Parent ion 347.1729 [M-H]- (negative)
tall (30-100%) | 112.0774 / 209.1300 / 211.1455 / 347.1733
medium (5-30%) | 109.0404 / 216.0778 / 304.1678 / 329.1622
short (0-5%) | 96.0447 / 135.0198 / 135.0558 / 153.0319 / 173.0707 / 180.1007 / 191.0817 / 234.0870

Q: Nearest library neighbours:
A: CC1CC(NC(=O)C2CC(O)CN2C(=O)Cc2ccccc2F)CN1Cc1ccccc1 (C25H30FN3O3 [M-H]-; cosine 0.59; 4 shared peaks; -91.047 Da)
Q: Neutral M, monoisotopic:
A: 348.1798
Q: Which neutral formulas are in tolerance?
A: C17H24N4O4 (+1.2 ppm), C15H26F2N4OS (+1.8 ppm), C20H23F3N2 (-3.3 ppm), C12H24F4N4O3 (+4.9 ppm); 38 CHNOPSFCl formulas within 10 ppm
Q: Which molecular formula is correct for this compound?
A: C17H24N4O4
Q: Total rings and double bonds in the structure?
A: 8
Q: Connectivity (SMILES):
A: c1(C(=O)N2CCC(NC(=O)C3CCCC3)C(O)C2)c[nH]c(C(N)=O)c1
Q: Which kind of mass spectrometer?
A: Bruker timsTOF Pro 2
Q: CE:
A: 40 eV
Q: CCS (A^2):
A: 192.7
